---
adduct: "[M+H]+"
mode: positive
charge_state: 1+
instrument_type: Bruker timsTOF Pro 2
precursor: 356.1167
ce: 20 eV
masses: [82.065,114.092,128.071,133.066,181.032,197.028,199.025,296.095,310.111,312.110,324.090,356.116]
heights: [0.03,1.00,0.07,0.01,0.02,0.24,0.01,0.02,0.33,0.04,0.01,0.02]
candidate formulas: C16H21NO6S (+1.3 ppm), C9H19ClFN9OS (-3.3 ppm), C16H18FNO7 (+7.6 ppm), C24H18ClN (-9.4 ppm); 85 CHNOPSFCl formulas within 10 ppm
formula: C16H21NO6S
fragments: 310.111 C15H20NO4S+; 197.028 C9H9O3S+; 128.071 C6H10NO2+; 114.092 C6H12NO+; 82.065 C5H8N+
neutral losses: CH2O2 (formic acid (or H2O + CO)) to 310.111
smiles: COCC1(C(=O)O)CCCN1S(=O)(=O)c1ccc2c(c1)CCCO2
